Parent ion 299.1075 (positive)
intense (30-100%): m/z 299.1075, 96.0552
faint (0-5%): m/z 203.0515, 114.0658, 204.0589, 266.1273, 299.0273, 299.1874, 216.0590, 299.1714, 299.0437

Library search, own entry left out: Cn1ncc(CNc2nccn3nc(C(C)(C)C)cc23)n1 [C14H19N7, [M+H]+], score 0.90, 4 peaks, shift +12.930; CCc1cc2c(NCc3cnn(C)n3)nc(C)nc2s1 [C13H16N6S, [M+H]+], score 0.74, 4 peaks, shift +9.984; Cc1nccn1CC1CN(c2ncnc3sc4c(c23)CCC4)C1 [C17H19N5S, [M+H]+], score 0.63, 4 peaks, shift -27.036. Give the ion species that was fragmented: [M+H]+. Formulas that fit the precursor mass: C11H23O5PS (-0.5 ppm), C14H14N6S (+0.5 ppm), C10H17ClF2N4O2 (-2.0 ppm), C11H15FN6OS (-3.3 ppm), C12H21Cl2FN2O (-4.3 ppm); 23 CHNOPSFCl formulas within 5 ppm. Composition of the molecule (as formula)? C14H14N6S. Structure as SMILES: c1(-c2nc(C)cc(SCc3cnn(C)n3)n2)ccccn1. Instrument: Orbitrap ID-X. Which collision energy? NCE 20%.
